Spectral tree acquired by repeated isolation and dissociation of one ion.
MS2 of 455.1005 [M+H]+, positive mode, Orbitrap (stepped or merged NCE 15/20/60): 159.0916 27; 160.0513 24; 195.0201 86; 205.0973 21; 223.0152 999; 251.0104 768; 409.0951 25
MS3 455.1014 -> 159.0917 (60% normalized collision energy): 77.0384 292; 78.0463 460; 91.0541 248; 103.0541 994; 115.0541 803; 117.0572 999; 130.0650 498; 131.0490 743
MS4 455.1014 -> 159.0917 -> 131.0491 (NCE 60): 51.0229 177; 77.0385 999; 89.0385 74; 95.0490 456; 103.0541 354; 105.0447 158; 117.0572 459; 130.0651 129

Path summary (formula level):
C23H20ClN2O6+ -(C13H9ClO6)-> C10H11N2+
- Chemical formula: C23H19ClN2O6
- Class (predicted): Carboxylic acids and derivatives
- Compound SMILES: Cc1c(CC(=O)NC(Cc2c[nH]c3ccccc23)C(=O)O)c(=O)oc2cc(O)c(Cl)cc12
